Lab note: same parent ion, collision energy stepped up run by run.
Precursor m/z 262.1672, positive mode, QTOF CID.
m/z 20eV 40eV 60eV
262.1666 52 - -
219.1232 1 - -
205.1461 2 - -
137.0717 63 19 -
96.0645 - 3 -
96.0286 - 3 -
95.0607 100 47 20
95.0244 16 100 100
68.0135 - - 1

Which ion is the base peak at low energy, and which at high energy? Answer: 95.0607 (C5H7N2+) and 95.0244 (C4H3N2O+), respectively.
ADDUCT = [M+H]+
FRAGMENTS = 137.0717 C7H9N2O+, 95.0607 C5H7N2+, 95.0244 C4H3N2O+
FORMULA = C13H19N5O
SMILES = CC(C)n1cc(C(=O)N(C)Cc2nccn2C)cn1
